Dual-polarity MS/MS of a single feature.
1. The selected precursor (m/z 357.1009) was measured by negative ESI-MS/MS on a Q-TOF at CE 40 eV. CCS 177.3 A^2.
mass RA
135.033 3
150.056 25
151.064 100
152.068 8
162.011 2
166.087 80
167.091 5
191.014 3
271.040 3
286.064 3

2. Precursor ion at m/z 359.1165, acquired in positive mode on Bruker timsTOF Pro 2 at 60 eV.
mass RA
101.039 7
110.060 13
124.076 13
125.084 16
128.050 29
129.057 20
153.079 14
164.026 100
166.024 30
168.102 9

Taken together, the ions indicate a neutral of 358.1082 from 357.1009 as [M-H]-; 358.1092 from 359.1165 as [M+H]+.
Write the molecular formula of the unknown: C19H19ClN2O3. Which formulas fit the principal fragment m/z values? from the [M-H]- precursor, 166.087 C9H12NO2-; 150.056 C8H8NO2-. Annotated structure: COc1cc(OC)cc(N(C)C(=O)Cc2c[nH]c3ccc(Cl)cc23)c1.
